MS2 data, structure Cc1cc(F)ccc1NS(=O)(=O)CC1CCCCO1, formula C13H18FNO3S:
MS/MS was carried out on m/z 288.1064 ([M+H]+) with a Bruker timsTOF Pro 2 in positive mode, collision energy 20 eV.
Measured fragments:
81.070:19 <C6H9+>
97.065:3 <C6H9O+>
99.081:3 <C6H11O+>
124.056:6 <C7H7FN+>
125.064:100
138.072:8
163.043:10 <C6H11O3S+>
164.088:2
172.023:7 <C7H7FNOS+>
206.132:4
224.145:33
288.107:9 <C13H19FNO3S+>
Collision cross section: 159.9
